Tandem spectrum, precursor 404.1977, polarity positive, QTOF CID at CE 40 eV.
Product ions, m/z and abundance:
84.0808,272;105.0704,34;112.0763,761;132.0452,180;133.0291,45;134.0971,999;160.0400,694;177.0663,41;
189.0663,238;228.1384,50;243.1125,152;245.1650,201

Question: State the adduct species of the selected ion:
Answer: [M+H]+
Question: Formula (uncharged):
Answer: C24H25N3O3
Question: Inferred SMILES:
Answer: C(=O)(Cc1noc2ccccc12)N1CCC(C(=O)N2CCc3ccccc3C2)CC1
